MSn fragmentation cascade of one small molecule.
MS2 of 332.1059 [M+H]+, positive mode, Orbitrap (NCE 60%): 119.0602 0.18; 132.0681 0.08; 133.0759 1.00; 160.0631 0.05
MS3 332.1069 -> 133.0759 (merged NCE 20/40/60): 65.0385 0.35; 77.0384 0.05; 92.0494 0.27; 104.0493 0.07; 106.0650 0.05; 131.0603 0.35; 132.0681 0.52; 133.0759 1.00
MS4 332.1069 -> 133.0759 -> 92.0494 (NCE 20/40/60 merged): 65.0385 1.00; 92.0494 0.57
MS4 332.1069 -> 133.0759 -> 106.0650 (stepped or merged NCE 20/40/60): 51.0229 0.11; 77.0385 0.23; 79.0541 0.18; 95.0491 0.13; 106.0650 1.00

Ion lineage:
C16H18N3O3S+ -(C8H9NO3S)-> C8H9N2+ -(C2H3N)-> C6H6N+
C16H18N3O3S+ -(C8H9NO3S)-> C8H9N2+ -(CHN)-> C7H8N+
1. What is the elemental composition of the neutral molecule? C16H17N3O3S
2. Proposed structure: Cc1ccc(S(=O)(=O)N2c3ccccc3NCC2C(N)=O)cc1
3. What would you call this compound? 1-[(4-methylphenyl)sulfonyl]-1,2,3,4-tetrahydro-2-quinoxalinecarboxamide
